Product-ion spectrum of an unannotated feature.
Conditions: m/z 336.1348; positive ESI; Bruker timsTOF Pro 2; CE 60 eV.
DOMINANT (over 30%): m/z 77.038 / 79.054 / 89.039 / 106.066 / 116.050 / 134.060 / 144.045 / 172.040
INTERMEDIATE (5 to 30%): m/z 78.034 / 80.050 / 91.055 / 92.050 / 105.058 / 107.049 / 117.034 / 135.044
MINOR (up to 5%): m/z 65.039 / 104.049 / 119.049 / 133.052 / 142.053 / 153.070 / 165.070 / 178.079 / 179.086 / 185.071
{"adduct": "[M+H]+", "formula": "C19H17N3O3", "smiles": "CN(Cc1cccc(C(N)=O)c1)C(=O)c1ccc(-c2cnco2)cc1"}
